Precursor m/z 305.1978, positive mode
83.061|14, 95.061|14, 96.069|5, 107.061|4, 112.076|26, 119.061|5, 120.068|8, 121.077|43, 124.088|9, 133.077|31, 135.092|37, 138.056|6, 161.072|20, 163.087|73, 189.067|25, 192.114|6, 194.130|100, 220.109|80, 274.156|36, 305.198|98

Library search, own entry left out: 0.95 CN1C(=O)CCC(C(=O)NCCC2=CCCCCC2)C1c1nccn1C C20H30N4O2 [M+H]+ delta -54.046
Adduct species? [M+H]+
Neutral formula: C16H24N4O2
Structural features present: amide; lactam; imidazole
Write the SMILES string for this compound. CCC=CCNC(=O)C1CCC(=O)N(C)C1c1nccn1C
Which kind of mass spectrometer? Bruker timsTOF Pro 2
Which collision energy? stepped 20/40/60 eV
CCS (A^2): 177.4
